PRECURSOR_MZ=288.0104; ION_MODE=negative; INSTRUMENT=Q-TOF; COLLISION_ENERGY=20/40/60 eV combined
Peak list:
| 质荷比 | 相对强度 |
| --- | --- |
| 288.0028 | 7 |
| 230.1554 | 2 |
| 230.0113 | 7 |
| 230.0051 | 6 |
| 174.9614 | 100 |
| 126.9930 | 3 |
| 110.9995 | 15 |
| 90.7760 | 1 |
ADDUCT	[M-H]-
NEUTRAL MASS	289.0176
PRECURSOR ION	C11H11ClNO4S-
FRAGMENTS	230.0051 C9H9ClNO2S-; 174.9614 C6H4ClO2S-; 110.9995 C6H4Cl-
FORMULA	C11H12ClNO4S
RDBE	6
GROUPS	carboxylic acid, sulfonamide, benzene ring, aryl chloride
SMILES	C=CCN(CC(=O)O)S(=O)(=O)c1ccc(Cl)cc1
